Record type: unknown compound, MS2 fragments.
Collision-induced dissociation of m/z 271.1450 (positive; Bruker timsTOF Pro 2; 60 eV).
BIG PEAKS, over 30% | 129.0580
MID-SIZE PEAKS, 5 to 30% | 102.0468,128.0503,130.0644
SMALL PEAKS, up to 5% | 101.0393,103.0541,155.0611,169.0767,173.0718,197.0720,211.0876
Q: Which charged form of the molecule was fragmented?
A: [M+H]+
Q: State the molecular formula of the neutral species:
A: C16H18N2O2
Q: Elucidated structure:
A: CC1(CNC(=O)c2ccc3ncccc3c2)CCCO1
